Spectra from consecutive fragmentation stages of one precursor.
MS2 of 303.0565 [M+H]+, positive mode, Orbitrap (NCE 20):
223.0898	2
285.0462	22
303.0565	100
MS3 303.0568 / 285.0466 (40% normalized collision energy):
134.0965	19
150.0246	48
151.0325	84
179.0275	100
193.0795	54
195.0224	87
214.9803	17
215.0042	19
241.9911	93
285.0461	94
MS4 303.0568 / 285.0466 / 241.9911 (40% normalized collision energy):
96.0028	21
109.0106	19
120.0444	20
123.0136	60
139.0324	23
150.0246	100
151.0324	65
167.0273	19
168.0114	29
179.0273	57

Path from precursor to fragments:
C11H16N2O4PS+, minus H2O gives C11H14N2O3PS+, minus C3H7 gives C8H7N2O3PS+
Give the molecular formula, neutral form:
C11H15N2O4PS
Compound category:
Organoheterocyclic compounds > Azoles > Thiazoles
Structure, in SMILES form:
CC(C)Cc1sc(N)nc1-c1ccc(P(=O)(O)O)o1
